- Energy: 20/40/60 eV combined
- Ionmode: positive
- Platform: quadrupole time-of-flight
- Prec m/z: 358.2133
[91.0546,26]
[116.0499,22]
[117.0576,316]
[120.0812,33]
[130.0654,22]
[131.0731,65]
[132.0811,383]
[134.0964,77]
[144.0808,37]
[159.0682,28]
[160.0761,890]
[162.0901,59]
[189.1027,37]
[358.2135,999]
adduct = [M+H]+
formula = C20H27N3O3
smiles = Cc1ccc(C(=O)N2CCC(C3CCC(C(N)=O)O3)CC2)c(C2CC2)n1
